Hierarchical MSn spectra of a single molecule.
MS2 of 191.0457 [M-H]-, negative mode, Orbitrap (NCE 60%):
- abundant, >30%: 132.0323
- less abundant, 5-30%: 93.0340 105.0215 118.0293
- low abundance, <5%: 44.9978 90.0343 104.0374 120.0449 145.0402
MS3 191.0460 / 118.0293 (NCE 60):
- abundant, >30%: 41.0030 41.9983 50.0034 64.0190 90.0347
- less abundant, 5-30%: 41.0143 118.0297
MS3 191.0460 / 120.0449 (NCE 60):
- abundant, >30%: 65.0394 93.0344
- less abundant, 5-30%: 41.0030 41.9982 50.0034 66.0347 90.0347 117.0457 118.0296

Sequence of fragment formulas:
C9H7N2O3-, minus C2H3NO2 gives C7H4NO-
Q: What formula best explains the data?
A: C9H8N2O3
Q: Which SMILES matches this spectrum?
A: Cn1ncc2cc(C(=O)O)cc(O)c21
Q: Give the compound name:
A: 7-hydroxy-1-methyl-1H-indazole-5-carboxylic acid
